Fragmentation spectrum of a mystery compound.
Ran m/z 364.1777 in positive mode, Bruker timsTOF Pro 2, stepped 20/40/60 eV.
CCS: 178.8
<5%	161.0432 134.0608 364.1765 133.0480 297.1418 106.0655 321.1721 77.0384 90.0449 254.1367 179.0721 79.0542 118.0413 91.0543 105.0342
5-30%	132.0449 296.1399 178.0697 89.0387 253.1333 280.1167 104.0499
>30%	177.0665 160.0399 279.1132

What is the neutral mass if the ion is [M+H]+? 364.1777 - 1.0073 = 363.1704 Da.
Searched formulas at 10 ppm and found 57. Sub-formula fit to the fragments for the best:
C17H22FN5O3 -0.7 ppm, 71%
C18H26N3O3P -2.1 ppm, 68%
C11H23FN9O2P +2.2 ppm, 78%
C20H21N5O2 +2.5 ppm, 88%
C17H25N5O2S -6.8 ppm, 71%
The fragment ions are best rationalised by C20H21N5O2 (delta +2.5 ppm, RDBE 13).
Fragments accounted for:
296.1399 C17H18N3O2+, loss of C3H4N2
279.1132 C17H15N2O2+, loss of C3H7N3
253.1333 C16H17N2O+, loss of C4H5N3O
177.0665 C9H9N2O2+, loss of C11H13N3
160.0399 C9H6NO2+, loss of C11H16N4
134.0608 C8H8NO+, loss of C12H14N4O
132.0449 C8H6NO+, loss of C12H16N4O
104.0499 C7H6N+, loss of C13H16N4O2
89.0387 C7H5+, loss of C13H17N5O2
Fragmentation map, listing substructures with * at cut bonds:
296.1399 *Cc1ccc(CNC(=O)c2ccc(CNC(N)=O)cc2)cc1
279.1132 *Cc1ccc(CNC(=O)c2ccc(CNC(*)=O)cc2)cc1
253.1333 *Cc1ccc(CNC(=O)c2ccc(CN*)cc2)cc1
177.0665 *C(=O)c1ccc(CNC(N)=O)cc1
Top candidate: 4-[(carbamoylamino)methyl]-N-({4-[(1H-pyrazol-1-yl)methyl]phenyl}methyl)benzamide, C20H21N5O2, SMILES NC(=O)NCc1ccc(C(=O)NCc2ccc(Cn3cccn3)cc2)cc1
